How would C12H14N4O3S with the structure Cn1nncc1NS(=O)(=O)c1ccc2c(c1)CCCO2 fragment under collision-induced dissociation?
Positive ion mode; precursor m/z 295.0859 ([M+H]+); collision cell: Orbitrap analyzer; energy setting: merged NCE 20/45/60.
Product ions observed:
intense [>30%]: 98.059 / 295.086
moderate [5-30%]: 55.029 / 97.051 / 161.013
faint [<5%]: 43.029 / 56.037 / 105.070 / 149.060 / 161.071 / 181.032 / 197.027
